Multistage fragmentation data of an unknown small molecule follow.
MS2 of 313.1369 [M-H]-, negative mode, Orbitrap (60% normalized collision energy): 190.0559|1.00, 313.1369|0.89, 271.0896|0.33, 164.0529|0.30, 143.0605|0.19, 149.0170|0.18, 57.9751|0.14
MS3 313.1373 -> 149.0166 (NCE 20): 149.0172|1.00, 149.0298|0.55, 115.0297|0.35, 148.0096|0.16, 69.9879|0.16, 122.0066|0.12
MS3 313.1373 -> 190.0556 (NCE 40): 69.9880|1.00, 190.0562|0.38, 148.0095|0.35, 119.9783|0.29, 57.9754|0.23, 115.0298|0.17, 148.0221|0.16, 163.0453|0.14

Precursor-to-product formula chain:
C18H21N2OS- -(C8H11O)-> C10H10N2S-
FORMULA	C18H22N2OS
SMILES	CC1CCc2c(sc(NC(=O)C3CC4CCC3C4)c2C#N)C1
